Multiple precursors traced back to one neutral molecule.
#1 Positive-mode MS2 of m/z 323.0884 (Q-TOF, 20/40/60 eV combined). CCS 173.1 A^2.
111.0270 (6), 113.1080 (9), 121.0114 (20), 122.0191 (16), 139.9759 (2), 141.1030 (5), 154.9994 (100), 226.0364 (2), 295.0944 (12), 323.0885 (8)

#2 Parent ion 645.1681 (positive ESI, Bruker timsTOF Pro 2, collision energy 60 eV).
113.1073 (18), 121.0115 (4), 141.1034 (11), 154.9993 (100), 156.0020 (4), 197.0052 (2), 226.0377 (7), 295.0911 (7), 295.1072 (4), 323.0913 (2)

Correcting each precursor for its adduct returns 322.0811 from 323.0884 as [M+H]+, 322.0804 from 645.1681 as [2M+H]+.
From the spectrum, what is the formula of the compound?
C15H18N2O2S2
What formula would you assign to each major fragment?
from the [M+H]+ precursor, 295.0944 C14H19N2OS2+, 154.9994 C7H7S2+, 122.0191 C7H6S+, 121.0114 C7H5S+, 113.1080 C6H13N2+
Compound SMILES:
C1(C(=O)N2CCN(C3CC3)C(=O)C2)SCCc2sccc21
